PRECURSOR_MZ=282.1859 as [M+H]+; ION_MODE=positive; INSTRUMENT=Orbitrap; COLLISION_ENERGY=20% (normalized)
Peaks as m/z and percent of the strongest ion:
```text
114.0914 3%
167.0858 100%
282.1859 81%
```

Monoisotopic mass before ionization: 281.1780
Chemical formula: C19H23NO
Ring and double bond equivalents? 9
State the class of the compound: Benzene and substituted derivatives / Diphenylmethanes
Propose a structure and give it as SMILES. CN1CCC(OC(c2ccccc2)c2ccccc2)CC1
Name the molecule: diphenylpyraline
